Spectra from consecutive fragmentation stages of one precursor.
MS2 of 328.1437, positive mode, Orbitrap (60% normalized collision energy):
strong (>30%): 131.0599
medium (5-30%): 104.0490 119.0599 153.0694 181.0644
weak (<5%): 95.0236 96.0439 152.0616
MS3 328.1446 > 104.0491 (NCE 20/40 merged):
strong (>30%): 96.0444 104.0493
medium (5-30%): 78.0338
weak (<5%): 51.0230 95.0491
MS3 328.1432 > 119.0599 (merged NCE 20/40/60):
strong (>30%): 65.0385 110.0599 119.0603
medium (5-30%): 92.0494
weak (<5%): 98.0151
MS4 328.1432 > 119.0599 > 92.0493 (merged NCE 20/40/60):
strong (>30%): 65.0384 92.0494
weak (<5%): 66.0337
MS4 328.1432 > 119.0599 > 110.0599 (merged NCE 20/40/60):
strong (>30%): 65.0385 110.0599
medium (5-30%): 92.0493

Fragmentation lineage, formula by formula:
C21H18N3O+ -(C14H12N2O)-> C7H6N+
C21H18N3O+ -(C14H11NO)-> C7H7N2+ -(CHN)-> C6H6N+
{"adduct": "[M+H]+", "formula": "C21H17N3O", "smiles": "O=C(NCc1cnn2ccccc12)c1ccc(-c2ccccc2)cc1"}
